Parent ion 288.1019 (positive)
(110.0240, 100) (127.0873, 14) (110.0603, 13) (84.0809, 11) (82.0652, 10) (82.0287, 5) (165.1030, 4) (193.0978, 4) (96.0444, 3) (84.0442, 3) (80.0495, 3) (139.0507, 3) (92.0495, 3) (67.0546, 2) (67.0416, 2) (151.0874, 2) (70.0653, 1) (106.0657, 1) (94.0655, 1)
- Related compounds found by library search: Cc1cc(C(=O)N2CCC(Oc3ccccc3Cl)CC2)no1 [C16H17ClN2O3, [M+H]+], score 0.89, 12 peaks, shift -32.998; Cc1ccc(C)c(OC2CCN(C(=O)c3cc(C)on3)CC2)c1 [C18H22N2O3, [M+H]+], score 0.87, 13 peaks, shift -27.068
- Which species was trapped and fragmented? [M+H]+
- Mass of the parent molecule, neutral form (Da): 287.0940
- Formula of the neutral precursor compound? C11H17N3O4S
- Molecular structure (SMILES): Cc1cc(C(=O)N2CCCC(NS(C)(=O)=O)C2)no1
- Which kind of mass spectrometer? Bruker timsTOF Pro 2
- Collision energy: 40 eV
- Collision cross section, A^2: 159.3
